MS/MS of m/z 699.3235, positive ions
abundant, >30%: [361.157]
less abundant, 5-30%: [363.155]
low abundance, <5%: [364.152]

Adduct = [2M+Na]+
Neutral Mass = 338.1664
Formula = C17H26N2O3S
Instrument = Bruker timsTOF Pro 2
Collision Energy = 20 eV
Ccs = 262.6
